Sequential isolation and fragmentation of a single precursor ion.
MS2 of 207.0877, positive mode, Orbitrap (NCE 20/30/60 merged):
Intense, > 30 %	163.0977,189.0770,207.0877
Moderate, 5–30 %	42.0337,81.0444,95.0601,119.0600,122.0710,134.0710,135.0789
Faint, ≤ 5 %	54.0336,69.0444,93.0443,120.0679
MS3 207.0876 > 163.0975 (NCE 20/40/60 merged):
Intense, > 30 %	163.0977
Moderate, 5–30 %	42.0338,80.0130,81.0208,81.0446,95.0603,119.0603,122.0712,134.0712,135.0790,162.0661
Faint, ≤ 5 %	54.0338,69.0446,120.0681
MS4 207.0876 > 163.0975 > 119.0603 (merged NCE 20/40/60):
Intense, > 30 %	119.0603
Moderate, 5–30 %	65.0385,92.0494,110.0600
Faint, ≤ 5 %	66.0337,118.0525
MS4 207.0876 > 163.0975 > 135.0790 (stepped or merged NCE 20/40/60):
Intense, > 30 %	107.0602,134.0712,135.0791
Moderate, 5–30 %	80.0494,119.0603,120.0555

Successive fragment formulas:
C9H11N4O2+ -(CO2)-> C8H11N4+ -(CH4N2)-> C7H7N2+
C9H11N4O2+ -(CO2)-> C8H11N4+ -(CH2N)-> C7H9N3+
- Adduct: [M+H]+
- State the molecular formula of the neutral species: C9H10N4O2
- Putative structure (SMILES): Cc1nn(C)c(-n2cccn2)c1C(=O)O
